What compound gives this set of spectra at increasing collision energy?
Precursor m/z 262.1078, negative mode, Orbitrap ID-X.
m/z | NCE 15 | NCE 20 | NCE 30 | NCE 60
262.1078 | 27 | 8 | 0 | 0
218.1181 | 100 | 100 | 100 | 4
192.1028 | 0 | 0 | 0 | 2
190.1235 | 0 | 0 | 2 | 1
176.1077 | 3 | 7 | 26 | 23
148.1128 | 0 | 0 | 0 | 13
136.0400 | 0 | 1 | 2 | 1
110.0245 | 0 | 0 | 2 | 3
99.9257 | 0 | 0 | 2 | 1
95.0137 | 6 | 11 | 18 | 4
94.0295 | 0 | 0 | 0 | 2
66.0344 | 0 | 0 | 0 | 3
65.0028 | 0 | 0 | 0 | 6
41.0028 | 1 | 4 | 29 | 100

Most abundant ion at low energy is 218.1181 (C13H16NO2-); at high energy it is 41.0028 (C2HO-).
1. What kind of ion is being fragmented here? [M-H]-
2. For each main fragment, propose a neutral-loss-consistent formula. 218.1181 C13H16NO2-; 176.1077 C11H14NO-; 148.1128 C10H14N-; 95.0137 C5H3O2-; 41.0028 C2HO-
3. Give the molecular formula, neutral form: C14H17NO4
4. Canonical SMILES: c1(C(=O)O)ccc(C(=O)N2CC3CCCCC3C2)o1
